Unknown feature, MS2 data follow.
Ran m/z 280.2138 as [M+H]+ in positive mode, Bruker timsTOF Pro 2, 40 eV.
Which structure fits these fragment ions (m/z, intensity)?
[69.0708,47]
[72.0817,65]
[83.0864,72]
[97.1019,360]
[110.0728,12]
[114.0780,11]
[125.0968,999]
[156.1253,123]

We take [M+H]+, so the intact neutral weighs 280.2138 - 1.0073 = 279.2065 Da.
The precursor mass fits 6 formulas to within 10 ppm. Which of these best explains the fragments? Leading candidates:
C11H26FN5O2 -1.9 ppm, 33%
C14H25N5O +2.2 ppm, 100%
C12H30N3O2P -3.7 ppm, 41%
C11H29N5OS -9.9 ppm, 32%
Highest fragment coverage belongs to C14H25N5O, which deviates by +2.2 ppm and has RDBE 5.
Major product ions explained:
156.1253 C6H14N5+, loss of C8H12O
125.0968 C8H13O+, loss of C6H13N5
97.1019 C7H13+, loss of C7H13N5O
83.0864 C6H11+, loss of C8H15N5O
72.0817 C4H10N+, loss of C10H16N4O
Output: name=2,2,3,3-tetramethyl-N-(propan-2-yl)-N-[2-(2H-1,2,3,4-tetrazol-5-yl)ethyl]cyclopropane-1-carboxamide; formula=C14H25N5O; smiles=n1[nH]nnc1CCN(C(=O)C1C(C)(C)C1(C)C)C(C)C
